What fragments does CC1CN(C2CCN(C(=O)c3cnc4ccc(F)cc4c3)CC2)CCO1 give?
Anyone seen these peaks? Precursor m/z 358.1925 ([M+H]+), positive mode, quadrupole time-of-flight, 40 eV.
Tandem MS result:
dominant: m/z 174.036
intermediate: m/z 146.041 257.109
minor: m/z 176.052
CCS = 185.1
